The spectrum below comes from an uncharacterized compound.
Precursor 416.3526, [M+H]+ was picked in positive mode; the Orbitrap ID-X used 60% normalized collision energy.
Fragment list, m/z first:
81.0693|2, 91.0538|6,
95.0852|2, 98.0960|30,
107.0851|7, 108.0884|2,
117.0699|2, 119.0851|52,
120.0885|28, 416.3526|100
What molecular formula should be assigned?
C27H45NO2
Predicted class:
Steroids and steroid derivatives / Steroidal alkaloids
Substructures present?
alcohol, tertiary amine, piperidine
Top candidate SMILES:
CC1CCC2C(C)C3CCC4C(CC5C4CC(O)C4CC(O)CCC45C)C3CN2C1
Which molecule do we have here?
Hupehenine
Commonly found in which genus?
Fritillaria
